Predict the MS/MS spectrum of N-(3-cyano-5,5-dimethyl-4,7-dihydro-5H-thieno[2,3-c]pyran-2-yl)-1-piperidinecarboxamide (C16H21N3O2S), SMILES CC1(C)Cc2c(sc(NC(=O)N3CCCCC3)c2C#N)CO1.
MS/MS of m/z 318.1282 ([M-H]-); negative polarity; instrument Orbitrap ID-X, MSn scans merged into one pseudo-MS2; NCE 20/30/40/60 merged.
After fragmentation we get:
74.004 3
81.976 3
89.015 4
101.015 3
115.030 2
119.991 6
147.002 18
148.010 3
174.997 100
260.086 62
318.127 9
